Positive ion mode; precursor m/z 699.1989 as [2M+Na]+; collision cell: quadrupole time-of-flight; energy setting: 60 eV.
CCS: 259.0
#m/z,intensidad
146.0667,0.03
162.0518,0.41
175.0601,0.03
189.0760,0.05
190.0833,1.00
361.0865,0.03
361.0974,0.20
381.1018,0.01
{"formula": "C14H18N4O4S"}
